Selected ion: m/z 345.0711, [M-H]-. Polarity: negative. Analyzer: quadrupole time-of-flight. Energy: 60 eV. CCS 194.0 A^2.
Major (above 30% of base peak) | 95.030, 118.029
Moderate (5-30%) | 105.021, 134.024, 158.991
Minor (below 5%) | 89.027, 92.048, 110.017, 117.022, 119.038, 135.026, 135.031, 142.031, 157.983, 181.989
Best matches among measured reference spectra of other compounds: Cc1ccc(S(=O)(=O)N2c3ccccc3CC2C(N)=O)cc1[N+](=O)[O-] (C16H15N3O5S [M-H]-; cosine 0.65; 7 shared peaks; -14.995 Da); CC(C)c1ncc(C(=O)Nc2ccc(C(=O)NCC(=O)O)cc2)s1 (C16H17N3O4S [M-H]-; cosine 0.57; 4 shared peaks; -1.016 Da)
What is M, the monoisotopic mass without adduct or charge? 346.0787
Neutral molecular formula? C17H15FN2O3S
Please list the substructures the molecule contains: amide; sulfone; nitrile; benzene ring; aryl fluoride
Structure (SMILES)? CC(C)(C#N)C(=O)Nc1ccc(S(=O)(=O)c2ccc(F)cc2)cc1
